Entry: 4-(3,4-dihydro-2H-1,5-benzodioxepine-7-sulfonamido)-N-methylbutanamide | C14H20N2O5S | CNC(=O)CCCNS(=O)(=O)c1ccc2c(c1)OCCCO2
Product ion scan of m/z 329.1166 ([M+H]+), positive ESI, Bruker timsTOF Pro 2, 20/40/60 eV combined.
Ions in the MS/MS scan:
m/z 329.117[0.22]  311.106[0.06]  298.075[0.30]  213.022[0.64]  197.028[0.06]  179.049[0.03]  177.066[0.07]  165.055[0.06]  149.060[0.41]  107.014[0.38]  100.077[1.00]  99.093[0.21]  93.035[0.03]  91.055[0.05]  82.066[0.03]  77.040[0.05].
Collision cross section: 177.9
